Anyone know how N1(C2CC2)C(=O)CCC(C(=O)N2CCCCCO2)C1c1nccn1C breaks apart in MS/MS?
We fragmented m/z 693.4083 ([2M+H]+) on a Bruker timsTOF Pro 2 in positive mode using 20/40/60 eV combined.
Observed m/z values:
BIG PEAKS (30-100%):
347.2086 [C18H27N4O3+]
MID-SIZE PEAKS (5-30%):
189.0665 [C10H9N2O2+],246.1245 [C13H16N3O2+],290.1501 [C15H20N3O3+]
SMALL PEAKS (0-5%):
161.0720 [C9H9N2O+],218.1286 [C12H16N3O+]
CCS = 252.8
